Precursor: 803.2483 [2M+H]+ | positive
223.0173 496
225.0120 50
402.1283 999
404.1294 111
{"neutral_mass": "401.1209", "formula": "C20H20FN3O3S", "precursor_ion": "C40H41F2N6O6S2+", "fragments": "402.1283 C20H21FN3O3S+", "instrument": "Bruker timsTOF Pro 2", "collision_energy": "stepped 20/40/60 eV", "ccs": "254.1"}
